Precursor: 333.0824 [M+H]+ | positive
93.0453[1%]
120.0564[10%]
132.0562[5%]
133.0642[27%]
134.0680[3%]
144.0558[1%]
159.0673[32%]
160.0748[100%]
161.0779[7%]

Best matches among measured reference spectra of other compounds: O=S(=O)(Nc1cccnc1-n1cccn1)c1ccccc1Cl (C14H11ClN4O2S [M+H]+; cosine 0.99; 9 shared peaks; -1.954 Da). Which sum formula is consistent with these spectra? C15H13FN4O2S. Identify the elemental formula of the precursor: C15H14FN4O2S+. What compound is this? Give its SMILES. Cc1ccc(F)cc1S(=O)(=O)Nc1cccnc1-n1cccn1. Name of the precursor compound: 5-fluoro-2-methyl-N-[2-(1H-pyrazol-1-yl)pyridin-3-yl]benzene-1-sulfonamide. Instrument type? Bruker timsTOF Pro 2. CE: 40 eV. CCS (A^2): 164.9.
